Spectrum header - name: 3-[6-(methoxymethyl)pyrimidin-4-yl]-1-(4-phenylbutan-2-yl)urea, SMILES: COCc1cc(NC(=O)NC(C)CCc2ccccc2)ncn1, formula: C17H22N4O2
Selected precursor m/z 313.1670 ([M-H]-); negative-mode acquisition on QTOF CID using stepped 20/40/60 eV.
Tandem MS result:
big peaks [over 30%]: [138.0675]
mid-size peaks [5 to 30%]: [108.0575	107.0493]
Collision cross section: 185.2
